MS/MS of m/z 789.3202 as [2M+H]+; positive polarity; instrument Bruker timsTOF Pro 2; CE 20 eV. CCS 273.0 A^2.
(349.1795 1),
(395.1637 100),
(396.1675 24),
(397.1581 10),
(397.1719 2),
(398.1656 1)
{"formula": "C19H26N2O5S", "precursor_ion": "C38H53N4O10S2+", "fragments": "395.1637 C19H27N2O5S+"}
